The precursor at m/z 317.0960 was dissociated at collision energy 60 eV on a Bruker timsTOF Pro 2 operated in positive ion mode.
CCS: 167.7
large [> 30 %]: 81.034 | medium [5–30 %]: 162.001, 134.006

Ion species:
[M+H]+
Neutral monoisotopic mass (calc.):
316.0882
Chemical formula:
C16H16N2O3S
Deduced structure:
O=c1c2ccccc2nc(SCCCO)n1Cc1ccco1
